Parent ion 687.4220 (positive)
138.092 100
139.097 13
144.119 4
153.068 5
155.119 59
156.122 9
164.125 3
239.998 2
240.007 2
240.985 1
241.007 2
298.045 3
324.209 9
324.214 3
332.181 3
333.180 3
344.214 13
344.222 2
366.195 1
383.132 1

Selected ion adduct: [2M+H]+. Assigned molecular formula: C17H27F2N3O2. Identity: 1-[1-(4,4-difluorocyclohexyl)ethyl]-3-(3-oxo-octahydroindolizin-1-yl)urea. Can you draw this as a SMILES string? CC(NC(=O)NC1CC(=O)N2CCCCC12)C1CCC(F)(F)CC1. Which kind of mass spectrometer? Bruker timsTOF Pro 2. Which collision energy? 60 eV. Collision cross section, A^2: 249.6.
